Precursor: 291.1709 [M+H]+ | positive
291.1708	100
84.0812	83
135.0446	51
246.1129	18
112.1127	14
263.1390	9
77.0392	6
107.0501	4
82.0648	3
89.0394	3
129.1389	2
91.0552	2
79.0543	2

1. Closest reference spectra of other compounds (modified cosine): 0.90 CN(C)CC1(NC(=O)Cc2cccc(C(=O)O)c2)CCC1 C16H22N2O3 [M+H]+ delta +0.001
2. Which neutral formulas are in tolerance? C16H22N2O3 (+2.0 ppm), C15H27ClO3 (-4.3 ppm), C11H22F4N2O2 (+6.5 ppm), C16H25ClF2 (+8.1 ppm); 14 CHNOPSFCl formulas within 10 ppm
3. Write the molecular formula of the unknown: C16H22N2O3
4. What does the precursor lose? C2H7N (dimethylamine or ethylamine) to 246.1129
5. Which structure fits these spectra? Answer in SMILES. CC1C(N(C)C)CCN1C(=O)Cc1cccc(C(=O)O)c1
6. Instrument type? Bruker timsTOF Pro 2
7. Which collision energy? 20/40/60 eV combined
8. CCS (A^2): 163.1
